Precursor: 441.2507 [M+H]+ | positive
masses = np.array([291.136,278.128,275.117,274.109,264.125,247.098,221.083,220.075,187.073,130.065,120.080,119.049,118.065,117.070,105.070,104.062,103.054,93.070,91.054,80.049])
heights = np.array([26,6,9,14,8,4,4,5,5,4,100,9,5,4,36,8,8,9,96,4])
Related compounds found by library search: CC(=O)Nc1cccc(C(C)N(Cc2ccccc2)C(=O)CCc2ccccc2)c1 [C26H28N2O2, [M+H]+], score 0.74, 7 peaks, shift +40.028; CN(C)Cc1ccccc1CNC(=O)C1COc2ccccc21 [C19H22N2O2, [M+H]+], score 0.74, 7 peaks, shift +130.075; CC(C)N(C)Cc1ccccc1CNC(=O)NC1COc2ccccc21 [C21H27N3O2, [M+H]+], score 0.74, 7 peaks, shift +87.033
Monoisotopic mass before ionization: 440.2437
MolecularFormula: C25H28N8
Main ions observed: 291.136 C16H15N6+; 275.117 C16H13N5+; 274.109 C16H12N5+; 120.080 C8H10N+; 105.070 C8H9+; 103.054 C8H7+; 93.070 C7H9+; 91.054 C7H7+
Key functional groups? primary amine, tertiary amine, benzene ring, piperazine, pyrimidine
Identify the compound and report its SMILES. NCc1cccc(CNc2ncnc3c(N4CCN(Cc5ccccc5)CC4)ncnc23)c1
MS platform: Orbitrap ID-X
Collision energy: NCE 60
